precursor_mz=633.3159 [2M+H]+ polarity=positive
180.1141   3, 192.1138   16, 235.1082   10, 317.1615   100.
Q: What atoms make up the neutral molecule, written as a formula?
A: C16H20N4O3
Q: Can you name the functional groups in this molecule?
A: amide, lactam, furan, pyrazole
Q: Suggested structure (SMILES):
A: Cc1ccoc1C(=O)NCC1CC(=O)N(C)C1c1cnn(C)c1
Q: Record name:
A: 3-methyl-N-{[(2R,3S)-1-methyl-2-(1-methyl-1H-pyrazol-4-yl)-5-oxopyrrolidin-3-yl]methyl}furan-2-carboxamide
Q: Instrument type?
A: Bruker timsTOF Pro 2
Q: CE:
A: 20 eV
Q: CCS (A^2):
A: 255.8
